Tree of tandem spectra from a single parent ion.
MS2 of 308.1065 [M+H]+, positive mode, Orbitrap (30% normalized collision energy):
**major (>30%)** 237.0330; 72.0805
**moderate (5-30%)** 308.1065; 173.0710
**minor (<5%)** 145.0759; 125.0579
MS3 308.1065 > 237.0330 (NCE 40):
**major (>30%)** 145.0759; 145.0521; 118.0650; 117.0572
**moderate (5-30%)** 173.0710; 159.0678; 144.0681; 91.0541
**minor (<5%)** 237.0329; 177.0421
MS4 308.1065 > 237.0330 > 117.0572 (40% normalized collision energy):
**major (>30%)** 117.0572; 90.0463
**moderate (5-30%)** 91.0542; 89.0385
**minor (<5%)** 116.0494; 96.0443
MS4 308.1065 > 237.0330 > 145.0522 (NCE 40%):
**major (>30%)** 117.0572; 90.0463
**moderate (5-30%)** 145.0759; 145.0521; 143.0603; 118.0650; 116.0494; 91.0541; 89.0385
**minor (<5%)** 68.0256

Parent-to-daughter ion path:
C14H18N3O3S+ -(C4H9N)-> C10H9N2O3S+ -(C2H2NO3S)-> C8H7N+
C14H18N3O3S+ -(C4H9N)-> C10H9N2O3S+ -(CH2NO2S)-> C9H7NO+
Q: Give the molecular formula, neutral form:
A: C14H17N3O3S
Q: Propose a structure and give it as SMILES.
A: O=S(=O)(NCc1ccc(-c2ccco2)nc1)N1CCCC1
Q: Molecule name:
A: N-((6-(furan-2-yl)pyridin-3-yl)methyl)pyrrolidine-1-sulfonamide
